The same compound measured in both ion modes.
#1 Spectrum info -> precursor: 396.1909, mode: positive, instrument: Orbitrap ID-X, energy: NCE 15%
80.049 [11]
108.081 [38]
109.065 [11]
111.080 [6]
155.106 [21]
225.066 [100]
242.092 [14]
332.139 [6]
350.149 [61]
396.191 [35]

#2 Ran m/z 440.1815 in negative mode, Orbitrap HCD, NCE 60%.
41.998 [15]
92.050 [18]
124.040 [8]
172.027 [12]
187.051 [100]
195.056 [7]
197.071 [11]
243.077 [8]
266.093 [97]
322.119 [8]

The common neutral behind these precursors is 395.1836 from 396.1909 as [M+H]+, 395.1833 from 440.1815 as [M+HCOO]-.
Suggest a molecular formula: C22H25N3O4
Top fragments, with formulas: from the [M+H]+ precursor, 350.149 C20H20N3O3+; 242.092 C13H12N3O2+; 225.066 C13H9N2O2+; 155.106 C9H15O2+; 108.081 C7H10N+
What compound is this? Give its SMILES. CCOC1CC(NC(=O)c2cccc(NC(=O)c3cccnc3)c2)C12CCCO2
